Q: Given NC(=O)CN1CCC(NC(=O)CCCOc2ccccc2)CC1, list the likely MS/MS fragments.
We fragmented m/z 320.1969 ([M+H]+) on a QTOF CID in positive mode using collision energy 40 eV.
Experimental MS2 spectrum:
      M/Z abundance       Ion
   69.034        28    C4H5O+
   70.066        38    C4H8N+
   84.081        33   C5H10N+
   87.056        32  C3H7N2O+
   96.081       100   C6H10N+
  107.050        22    C7H7O+
  113.108        21  C6H13N2+
  124.076        14  C7H10NO+
  141.103        45 C7H13N2O+
  145.065        22   C10H9O+
  163.076        16 C10H11O2+
  232.132        15 C14H18NO2+
Collision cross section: 174.3
